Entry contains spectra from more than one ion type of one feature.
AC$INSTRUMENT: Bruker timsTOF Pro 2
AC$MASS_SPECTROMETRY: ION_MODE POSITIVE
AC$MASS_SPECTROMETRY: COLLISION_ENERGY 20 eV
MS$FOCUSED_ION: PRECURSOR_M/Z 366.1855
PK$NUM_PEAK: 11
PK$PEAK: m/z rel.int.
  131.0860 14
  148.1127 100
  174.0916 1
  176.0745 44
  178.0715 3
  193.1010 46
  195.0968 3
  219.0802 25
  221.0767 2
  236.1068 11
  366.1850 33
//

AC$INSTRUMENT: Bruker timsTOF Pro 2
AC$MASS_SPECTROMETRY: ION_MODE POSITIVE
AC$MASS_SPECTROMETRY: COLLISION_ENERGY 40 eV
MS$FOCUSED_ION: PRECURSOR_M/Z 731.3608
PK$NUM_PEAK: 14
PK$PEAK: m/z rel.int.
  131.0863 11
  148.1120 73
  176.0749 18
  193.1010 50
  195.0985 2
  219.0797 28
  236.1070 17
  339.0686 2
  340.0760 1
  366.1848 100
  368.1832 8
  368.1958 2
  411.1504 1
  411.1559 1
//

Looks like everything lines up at 365.1782 from 366.1855 as [M+H]+; 365.1768 from 731.3608 as [2M+H]+ neutral.
FORMULA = C18H27N3O3S
FRAGMENTS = from the [2M+H]+ precursor, 366.1848 C18H28N3O3S+; 219.0797 C8H15N2O3S+; 176.0749 C7H14NO2S+; 148.1120 C10H14N+; 131.0863 C10H11+
SMILES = CS(=O)(=O)N1CCC(CNC(=O)NCC2(c3ccccc3)CC2)CC1
NAME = 1-[(1-methanesulfonylpiperidin-4-yl)methyl]-3-[(1-phenylcyclopropyl)methyl]urea
